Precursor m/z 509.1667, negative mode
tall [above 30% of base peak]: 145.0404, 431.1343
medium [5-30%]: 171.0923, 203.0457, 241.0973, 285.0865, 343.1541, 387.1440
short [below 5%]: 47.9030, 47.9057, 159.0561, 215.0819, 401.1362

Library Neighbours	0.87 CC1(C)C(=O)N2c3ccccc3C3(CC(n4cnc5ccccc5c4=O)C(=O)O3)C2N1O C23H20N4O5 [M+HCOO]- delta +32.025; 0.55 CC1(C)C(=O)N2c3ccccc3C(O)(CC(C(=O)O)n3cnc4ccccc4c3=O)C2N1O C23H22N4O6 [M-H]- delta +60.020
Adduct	[M+HCOO]-
Formula	C24H24N4O6
Smiles	COC(=O)C(CC1(O)c2ccccc2N2C(=O)C(C)(C)N(O)C21)n1cnc2ccccc2c1=O
Name	Tryptoquivaline R
Instrument	Orbitrap ID-X
Collision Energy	NCE 15%
